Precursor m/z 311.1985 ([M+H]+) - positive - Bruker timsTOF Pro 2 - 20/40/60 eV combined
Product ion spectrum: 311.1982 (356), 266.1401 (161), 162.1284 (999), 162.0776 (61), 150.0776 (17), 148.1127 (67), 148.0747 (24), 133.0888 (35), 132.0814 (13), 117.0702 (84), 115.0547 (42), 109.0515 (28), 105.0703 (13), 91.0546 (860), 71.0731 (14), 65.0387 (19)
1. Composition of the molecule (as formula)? C17H22N6
2. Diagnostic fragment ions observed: 91.0546 = benzyl/tropylium
3. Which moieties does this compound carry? tertiary amine; benzene ring; pyrimidine
4. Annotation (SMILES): Cc1cc(NCC(Cc2ccccc2)N(C)C)n2ncnc2n1
